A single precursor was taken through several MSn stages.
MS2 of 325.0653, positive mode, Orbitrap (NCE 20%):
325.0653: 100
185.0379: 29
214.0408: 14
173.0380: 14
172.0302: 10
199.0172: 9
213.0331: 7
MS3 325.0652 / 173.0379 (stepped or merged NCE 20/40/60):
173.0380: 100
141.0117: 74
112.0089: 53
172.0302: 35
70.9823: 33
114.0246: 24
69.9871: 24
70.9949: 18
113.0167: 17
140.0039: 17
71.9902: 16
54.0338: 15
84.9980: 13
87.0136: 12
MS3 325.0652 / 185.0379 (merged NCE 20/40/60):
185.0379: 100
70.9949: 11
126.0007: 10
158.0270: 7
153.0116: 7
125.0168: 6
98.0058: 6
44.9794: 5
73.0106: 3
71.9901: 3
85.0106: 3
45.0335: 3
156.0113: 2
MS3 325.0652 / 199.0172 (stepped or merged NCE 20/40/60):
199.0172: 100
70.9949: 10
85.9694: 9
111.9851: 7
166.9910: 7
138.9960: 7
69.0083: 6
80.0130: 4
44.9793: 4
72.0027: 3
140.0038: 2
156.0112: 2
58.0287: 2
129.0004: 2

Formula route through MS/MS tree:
C14H14FN2O4S+, minus C8H5FO2 gives C6H9N2O2S+
C14H14FN2O4S+, minus C7H5FO2 gives C7H9N2O2S+
C14H14FN2O4S+, minus C7H7FO gives C7H7N2O3S+
Question: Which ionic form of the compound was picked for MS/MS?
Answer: [M+H]+
Question: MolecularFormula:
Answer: C14H13FN2O4S
Question: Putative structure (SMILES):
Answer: COC(=O)c1sc(NC(=O)COc2ccccc2F)nc1C
Question: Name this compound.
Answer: methyl 2-{[(2-fluorophenoxy)acetyl]amino}-4-methyl-1,3-thiazole-5-carboxylate
